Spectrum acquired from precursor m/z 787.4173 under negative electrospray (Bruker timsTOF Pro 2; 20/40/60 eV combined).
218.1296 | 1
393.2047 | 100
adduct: [2M-H]-
neutral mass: 394.2117
formula: C21H26N6O2
precursor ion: C42H51N12O4-
fragments: 393.2047 C21H25N6O2-
groups: amide, lactam, pyridine, piperidine, piperazine
smiles: CC1CCN(c2ccc(C(=O)Nc3cccnc3N3CCNC(=O)C3)cn2)CC1
